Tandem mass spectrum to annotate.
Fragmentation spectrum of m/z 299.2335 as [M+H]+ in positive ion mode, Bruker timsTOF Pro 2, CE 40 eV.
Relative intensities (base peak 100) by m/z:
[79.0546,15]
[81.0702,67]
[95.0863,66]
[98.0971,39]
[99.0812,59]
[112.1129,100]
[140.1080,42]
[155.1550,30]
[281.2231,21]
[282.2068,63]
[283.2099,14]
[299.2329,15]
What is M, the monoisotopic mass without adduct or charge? 298.2256. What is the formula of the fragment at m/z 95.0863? C7H11+. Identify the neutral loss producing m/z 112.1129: C9H17NO3. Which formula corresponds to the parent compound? C16H30N2O3. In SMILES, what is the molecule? CC(OCC1CCCCO1)C(=O)NCC1NCCCC1C. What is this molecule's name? N-[(3-methylpiperidin-2-yl)methyl]-2-[(oxan-2-yl)methoxy]propanamide.
